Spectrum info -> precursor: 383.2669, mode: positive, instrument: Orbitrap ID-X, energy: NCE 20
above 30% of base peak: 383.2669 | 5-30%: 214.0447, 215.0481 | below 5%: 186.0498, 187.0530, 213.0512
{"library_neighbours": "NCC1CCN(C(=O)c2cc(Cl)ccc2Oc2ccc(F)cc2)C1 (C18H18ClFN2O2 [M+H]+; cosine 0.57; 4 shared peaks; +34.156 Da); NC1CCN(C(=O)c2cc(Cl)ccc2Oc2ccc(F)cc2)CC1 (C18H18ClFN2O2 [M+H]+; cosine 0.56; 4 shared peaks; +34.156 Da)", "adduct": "[M+H]+", "candidate_formulas": "C17H39N2O5P (-0.1 ppm), C20H30N8 (+0.7 ppm), C19H34N4O4 (+4.2 ppm); 15 CHNOPSFCl formulas within 5 ppm", "formula": "C20H30N8", "smiles": "CC(C)C1CN(c2nc(Nc3cc(C(C)(C)C)[nH]n3)c3cc[nH]c3n2)CCN1", "name": "spastazoline"}
